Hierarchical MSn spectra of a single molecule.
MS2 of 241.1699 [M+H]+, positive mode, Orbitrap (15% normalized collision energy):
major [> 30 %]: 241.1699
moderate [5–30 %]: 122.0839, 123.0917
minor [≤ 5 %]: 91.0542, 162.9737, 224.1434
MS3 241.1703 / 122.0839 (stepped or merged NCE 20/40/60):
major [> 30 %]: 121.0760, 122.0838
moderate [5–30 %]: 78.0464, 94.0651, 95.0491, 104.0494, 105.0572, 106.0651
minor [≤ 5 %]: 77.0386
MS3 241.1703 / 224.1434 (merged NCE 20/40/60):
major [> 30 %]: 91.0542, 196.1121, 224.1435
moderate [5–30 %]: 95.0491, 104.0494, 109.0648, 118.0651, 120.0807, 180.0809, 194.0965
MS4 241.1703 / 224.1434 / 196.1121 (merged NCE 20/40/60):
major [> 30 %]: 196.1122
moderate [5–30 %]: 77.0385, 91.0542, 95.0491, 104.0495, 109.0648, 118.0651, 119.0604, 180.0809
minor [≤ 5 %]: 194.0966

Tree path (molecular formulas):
C16H21N2+, minus C9H11 gives C7H10N2+
C16H21N2+, minus H3N gives C16H18N+, minus C2H4 gives C14H14N+
FORMULA	C16H20N2
SMILES	Cc1ccc(NCCCc2ccccc2)c(N)c1
NAME	JSH-23
